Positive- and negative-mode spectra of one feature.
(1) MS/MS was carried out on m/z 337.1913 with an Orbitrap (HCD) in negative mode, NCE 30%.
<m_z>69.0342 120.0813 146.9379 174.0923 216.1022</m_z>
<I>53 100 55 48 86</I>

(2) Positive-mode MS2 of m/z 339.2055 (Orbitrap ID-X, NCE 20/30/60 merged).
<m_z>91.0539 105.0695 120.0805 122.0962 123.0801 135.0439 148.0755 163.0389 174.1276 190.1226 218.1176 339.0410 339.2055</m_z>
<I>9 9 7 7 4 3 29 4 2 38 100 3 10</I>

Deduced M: 338.1986 from 337.1913 as [M-H]-; 338.1982 from 339.2055 as [M+H]+.
Which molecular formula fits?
C21H26N2O2
Label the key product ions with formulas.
from the [M-H]- precursor, 216.1022 C13H14NO2-; 174.0923 C11H12NO-; 120.0813 C8H10N-; 69.0342 C4H5O-
Enter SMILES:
Cc1cccc(NC(=O)CCCC(=O)Nc2cccc(C)c2C)c1C
